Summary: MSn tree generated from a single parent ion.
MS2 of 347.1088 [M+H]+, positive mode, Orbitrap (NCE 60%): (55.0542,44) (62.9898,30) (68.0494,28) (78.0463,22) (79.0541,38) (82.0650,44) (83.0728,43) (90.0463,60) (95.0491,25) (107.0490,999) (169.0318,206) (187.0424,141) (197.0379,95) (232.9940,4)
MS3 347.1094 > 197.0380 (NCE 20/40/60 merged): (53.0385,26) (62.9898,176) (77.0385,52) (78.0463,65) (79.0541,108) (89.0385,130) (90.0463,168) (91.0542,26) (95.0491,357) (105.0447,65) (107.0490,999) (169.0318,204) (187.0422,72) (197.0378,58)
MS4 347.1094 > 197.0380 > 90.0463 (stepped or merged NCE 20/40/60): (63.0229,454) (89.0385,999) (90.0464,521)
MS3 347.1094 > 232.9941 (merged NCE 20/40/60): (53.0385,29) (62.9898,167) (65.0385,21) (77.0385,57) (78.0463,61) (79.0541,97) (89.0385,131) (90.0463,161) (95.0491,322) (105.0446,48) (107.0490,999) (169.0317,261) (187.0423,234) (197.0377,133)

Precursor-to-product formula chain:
C14H23N2O4S2+ -(C6H14N2)-> C8H9O4S2+
1. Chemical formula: C14H22N2O4S2
2. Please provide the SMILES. CNC1CCN(S(=O)(=O)c2cc(S(C)(=O)=O)ccc2C)CC1
